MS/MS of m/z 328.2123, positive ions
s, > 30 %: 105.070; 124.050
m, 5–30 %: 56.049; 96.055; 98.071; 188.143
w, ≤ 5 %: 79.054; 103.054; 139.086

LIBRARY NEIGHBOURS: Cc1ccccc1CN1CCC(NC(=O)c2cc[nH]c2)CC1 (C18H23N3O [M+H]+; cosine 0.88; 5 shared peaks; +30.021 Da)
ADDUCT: [M+H]+
FORMULA: C18H25N5O
FRAGMENTS: 188.143 C13H18N+, 124.050 C5H6N3O+, 105.070 C8H9+, 98.071 C4H8N3+, 96.055 C4H6N3+
SMILES: Cn1ccc(NC(=O)NC2CCN(CCc3ccccc3)CC2)n1
INSTRUMENT: Orbitrap ID-X
COLLISION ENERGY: 60% (normalized)
